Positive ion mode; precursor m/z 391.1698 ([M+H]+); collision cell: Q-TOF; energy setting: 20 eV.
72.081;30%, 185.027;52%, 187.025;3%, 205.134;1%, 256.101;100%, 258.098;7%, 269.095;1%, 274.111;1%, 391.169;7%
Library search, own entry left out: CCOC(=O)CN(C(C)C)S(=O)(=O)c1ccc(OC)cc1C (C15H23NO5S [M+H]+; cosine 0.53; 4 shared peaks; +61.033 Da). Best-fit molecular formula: C20H26N2O4S. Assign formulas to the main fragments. 256.101 C12H18NO3S+; 185.027 C8H9O3S+; 72.081 C4H10N+. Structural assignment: CCCN(CC(=O)Nc1ccccc1C)S(=O)(=O)c1ccc(OCC)cc1.
